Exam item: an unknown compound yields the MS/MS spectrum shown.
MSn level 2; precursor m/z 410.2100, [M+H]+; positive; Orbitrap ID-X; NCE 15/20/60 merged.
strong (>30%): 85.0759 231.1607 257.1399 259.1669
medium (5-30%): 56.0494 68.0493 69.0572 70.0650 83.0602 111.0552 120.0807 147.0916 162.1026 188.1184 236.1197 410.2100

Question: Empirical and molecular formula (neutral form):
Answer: C21H24FN7O
Question: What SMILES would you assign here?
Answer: CCc1cccc(-n2nnnc2N2CCN(C(=O)Nc3ccc(C)c(F)c3)CC2)c1
Question: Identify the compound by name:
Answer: 4-[1-(3-ETHYLPHENYL)-1H-1,2,3,4-TETRAZOL-5-YL]-N-(3-FLUORO-4-METHYLPHENYL)PIPERAZINE-1-CARBOXAMIDE
